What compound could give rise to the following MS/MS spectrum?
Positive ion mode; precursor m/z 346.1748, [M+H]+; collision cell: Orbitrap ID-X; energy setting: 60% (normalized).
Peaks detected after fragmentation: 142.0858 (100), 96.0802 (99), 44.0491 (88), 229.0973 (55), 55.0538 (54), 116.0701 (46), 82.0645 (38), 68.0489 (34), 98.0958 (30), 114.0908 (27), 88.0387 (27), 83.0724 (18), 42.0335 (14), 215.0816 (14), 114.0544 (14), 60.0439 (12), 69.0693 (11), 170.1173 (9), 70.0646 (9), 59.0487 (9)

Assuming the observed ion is [M+H]+, M is 346.1748 - 1.0073 = 345.1675 Da.
Formula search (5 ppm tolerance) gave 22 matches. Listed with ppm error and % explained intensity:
C11H20FN9O3 +0.6 ppm, 100%
C12H24N7O3P -0.9 ppm, 98%
C18H23N3O4 -3.9 ppm, 100%
C14H19N9O2 +3.9 ppm, 100%
Explained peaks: C18H23N3O4 ties C14H19N9O2. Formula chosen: C18H23N3O4 (-3.9 ppm, RDBE 9).
Working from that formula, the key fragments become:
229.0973 C13H13N2O2+, loss of C5H11NO2
142.0858 C7H12NO2+, loss of C11H12N2O2
96.0802 C6H10N+, loss of C12H14N2O4
55.0538 C4H7+, loss of C14H17N3O4
44.0491 C2H6N+, loss of C16H18N2O4
Here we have ethyl 2-(4-(2,4-dioxo-3-phenylimidazolidin-1-yl)piperidin-1-yl)acetate, C18H23N3O4, whose SMILES is CCOC(=O)CN1CCC(N2CC(=O)N(c3ccccc3)C2=O)CC1.
